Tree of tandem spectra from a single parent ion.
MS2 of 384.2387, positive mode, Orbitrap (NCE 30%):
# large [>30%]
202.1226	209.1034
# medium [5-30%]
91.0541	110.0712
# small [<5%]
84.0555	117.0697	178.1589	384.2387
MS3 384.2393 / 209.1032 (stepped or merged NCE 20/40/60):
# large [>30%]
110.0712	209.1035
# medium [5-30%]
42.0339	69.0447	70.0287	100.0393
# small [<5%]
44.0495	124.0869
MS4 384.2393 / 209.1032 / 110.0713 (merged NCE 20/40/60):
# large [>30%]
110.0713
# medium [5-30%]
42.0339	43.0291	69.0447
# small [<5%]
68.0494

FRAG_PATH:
C21H30N5O2+, minus C12H17N gives C9H13N4O2+, minus C4H5NO2 gives C5H8N3+
1. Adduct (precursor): [M+H]+
2. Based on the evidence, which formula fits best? C21H29N5O2
3. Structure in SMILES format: COC1CC(c2nncn2C)N(C(=O)N2CCC(Cc3ccccc3)CC2)C1
